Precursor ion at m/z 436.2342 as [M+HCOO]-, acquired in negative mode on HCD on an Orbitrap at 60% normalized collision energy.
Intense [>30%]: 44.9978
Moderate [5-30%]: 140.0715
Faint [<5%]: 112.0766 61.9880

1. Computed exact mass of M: 391.2359
2. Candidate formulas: C22H33NO5 (+0.3 ppm), C20H35F2NO2S (+0.9 ppm), C23H34FNOS (+3.8 ppm); 18 CHNOPSFCl formulas within 5 ppm
3. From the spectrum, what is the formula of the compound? C22H33NO5
4. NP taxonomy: Terpenoids; Sesquiterpenoids
5. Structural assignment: CC(=O)NC(C(=O)OC1CCC(C)(C)C2CCC3=C(COC3=O)C12C)C(C)C
6. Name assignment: Purpuride
7. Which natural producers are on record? Penicillium purpurogenum
